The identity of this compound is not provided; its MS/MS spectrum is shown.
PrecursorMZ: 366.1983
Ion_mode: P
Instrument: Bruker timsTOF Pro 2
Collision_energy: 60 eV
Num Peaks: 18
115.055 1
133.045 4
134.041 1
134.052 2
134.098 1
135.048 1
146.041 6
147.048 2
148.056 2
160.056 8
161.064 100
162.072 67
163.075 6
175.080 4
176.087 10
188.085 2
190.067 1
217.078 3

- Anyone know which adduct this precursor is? [M+H]+
- Based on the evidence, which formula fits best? C22H24FN3O
- Substructures: amide, benzene ring, pyridine, piperidine, aryl fluoride
- Title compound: 4-[4-(2,5-dimethyl-1H-pyrrol-1-yl)piperidine-1-carbonyl]-7-fluoro-2-methylquinoline
- Structure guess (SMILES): Cc1cc(C(=O)N2CCC(n3c(C)ccc3C)CC2)c2ccc(F)cc2n1
